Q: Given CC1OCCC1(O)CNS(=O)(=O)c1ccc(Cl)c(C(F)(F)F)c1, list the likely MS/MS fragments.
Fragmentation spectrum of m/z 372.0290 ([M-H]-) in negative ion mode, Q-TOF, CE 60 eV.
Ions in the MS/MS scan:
tall	178.9886 [C7H3ClF3-], 193.9998, 257.9618 [C7H4ClF3NO2S-]
medium	77.9663 [NO2S-], 194.9834
short	79.9818 [H2NO2S-], 158.0220, 159.0058, 242.9496 [C7H3ClF3O2S-]
Collision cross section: 175.8
